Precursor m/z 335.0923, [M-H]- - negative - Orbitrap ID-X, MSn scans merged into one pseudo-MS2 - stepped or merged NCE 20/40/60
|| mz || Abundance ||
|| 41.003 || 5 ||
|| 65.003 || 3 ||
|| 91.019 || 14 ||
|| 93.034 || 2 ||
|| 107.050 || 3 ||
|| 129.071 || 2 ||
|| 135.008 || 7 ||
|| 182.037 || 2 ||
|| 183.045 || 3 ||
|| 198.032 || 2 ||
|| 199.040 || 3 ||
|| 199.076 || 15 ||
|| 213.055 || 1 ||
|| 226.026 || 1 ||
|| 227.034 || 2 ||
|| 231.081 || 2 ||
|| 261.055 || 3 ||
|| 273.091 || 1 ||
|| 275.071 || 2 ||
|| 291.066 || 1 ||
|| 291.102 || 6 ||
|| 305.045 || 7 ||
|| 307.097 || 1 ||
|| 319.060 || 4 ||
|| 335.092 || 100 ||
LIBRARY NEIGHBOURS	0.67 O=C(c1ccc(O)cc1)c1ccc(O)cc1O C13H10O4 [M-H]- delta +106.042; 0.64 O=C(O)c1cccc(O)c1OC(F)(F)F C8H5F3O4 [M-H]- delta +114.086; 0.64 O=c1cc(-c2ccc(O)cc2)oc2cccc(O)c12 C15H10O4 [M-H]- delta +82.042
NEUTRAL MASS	336.0998
FORMULA	C20H16O5
PRECURSOR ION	C20H15O5-
FRAGMENTS	319.060 C19H11O5-, 305.045 C18H9O5-, 291.102 C19H15O3-, 261.055 C17H9O3-, 91.019 C6H3O-, 41.003 C2HO-
NP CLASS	Shikimates and Phenylpropanoids > Isoflavonoids > Isoflavones
GROUPS	phenol; benzene ring
SMILES	CC1(C)C=Cc2c(ccc(-c3coc4cc(O)ccc4c3=O)c2O)O1
NAME	Glabrone
